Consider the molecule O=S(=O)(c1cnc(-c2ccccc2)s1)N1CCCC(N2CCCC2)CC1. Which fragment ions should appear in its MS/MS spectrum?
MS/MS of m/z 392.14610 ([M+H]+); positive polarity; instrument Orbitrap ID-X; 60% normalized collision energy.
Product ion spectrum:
```text
56.97941|5
69.05728|3
96.08077|5
116.04946|3
121.01067|44
133.01071|2
160.02161|100
176.01672|15
203.06389|2
223.98369|23
```
